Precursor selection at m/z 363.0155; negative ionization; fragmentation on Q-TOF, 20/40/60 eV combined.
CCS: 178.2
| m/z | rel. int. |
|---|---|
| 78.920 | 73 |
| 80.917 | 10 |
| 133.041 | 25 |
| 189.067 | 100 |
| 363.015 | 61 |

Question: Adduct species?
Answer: [M-H]-
Question: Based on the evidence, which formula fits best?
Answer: C16H14BrFN2O2
Question: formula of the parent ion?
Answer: C16H13BrFN2O2-
Question: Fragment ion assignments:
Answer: 189.067 C10H9N2O2-; 78.920 Br-
Question: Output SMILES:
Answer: CCC(=O)Nc1cccc(NC(=O)c2ccc(F)cc2Br)c1
Question: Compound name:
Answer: 2-bromo-4-fluoro-N-(3-propanamidophenyl)benzamide
